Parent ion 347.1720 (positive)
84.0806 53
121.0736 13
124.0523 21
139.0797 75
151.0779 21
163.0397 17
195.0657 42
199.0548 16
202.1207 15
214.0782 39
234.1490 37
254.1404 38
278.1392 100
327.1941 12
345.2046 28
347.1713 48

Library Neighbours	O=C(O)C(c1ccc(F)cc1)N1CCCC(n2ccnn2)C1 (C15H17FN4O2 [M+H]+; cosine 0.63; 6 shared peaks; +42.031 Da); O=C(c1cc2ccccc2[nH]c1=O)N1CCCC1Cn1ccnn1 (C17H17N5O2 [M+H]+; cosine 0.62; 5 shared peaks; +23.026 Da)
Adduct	[M+H]+
Formula	C17H22N4O4
Fragments	278.1392 C15H20NO4+; 254.1404 C13H20NO4+; 234.1490 C14H20NO2+; 195.0657 C10H11O4+; 84.0806 C5H10N+
Smiles	COc1cc(OC)cc(C(C(=O)O)N2CCCC(n3ccnn3)C2)c1
Instrument	Bruker timsTOF Pro 2
Collision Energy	stepped 20/40/60 eV
Ccs	179.7
